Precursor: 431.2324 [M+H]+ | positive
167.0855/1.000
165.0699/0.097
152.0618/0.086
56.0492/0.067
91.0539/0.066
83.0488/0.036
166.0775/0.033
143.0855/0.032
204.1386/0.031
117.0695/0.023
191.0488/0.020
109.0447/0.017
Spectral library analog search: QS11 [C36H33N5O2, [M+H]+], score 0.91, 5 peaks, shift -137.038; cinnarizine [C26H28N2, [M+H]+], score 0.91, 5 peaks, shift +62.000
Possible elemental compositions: C27H30N2O3 (-1.2 ppm), C14H29F3N8O4 (-2.9 ppm), C21H36Cl2N4O (-3.5 ppm); 54 CHNOPSFCl formulas within 5 ppm
Elemental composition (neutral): C27H30N2O3
Key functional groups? alcohol; urea; benzene ring
Annotated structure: O=C(NCC(O)(c1ccccc1)C1CCOCC1)NC(c1ccccc1)c1ccccc1
Instrument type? Orbitrap ID-X
Collision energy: NCE 60%
